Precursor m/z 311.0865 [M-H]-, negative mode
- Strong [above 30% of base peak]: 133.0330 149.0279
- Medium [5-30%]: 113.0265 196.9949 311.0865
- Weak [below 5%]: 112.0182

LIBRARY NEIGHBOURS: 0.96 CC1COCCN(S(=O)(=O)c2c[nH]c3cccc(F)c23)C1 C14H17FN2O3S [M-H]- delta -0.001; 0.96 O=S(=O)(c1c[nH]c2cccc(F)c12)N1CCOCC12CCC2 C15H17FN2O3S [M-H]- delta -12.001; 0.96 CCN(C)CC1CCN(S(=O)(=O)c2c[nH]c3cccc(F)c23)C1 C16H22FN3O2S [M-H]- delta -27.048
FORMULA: C14H17FN2O3S
SMILES: C1(CO)CN(S(=O)(=O)c2c[nH]c3cccc(F)c23)CC1C
NAME: [(3S,4S)-1-[(4-fluoro-1H-indol-3-yl)sulfonyl]-4-methylpyrrolidin-3-yl]methanol
INSTRUMENT: Bruker timsTOF Pro 2
COLLISION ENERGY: 40 eV
CCS: 161.9
